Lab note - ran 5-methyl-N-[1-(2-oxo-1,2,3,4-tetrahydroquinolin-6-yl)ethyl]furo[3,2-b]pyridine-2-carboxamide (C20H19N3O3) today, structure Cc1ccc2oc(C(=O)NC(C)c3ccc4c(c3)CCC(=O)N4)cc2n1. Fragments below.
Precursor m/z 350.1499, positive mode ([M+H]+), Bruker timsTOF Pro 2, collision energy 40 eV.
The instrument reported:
104.0499;0.04 106.0656;0.04 134.0604;0.26 160.0396;0.08 174.0920;0.21 177.0664;1.00
